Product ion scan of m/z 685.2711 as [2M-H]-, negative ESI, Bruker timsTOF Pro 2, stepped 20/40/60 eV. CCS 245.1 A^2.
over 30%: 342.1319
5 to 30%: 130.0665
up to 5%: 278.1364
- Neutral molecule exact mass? 343.1395
- What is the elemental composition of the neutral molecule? C17H20F3NO3
- Assign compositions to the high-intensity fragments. 342.1319 C17H19F3NO3-; 130.0665 C9H8N-
- Identify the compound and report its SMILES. O=C(CCc1ccc(C(=O)O)cc1)NC1CCCCC1C(F)(F)F
- Compound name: 4-(2-{[2-(trifluoromethyl)cyclohexyl]carbamoyl}ethyl)benzoic acid
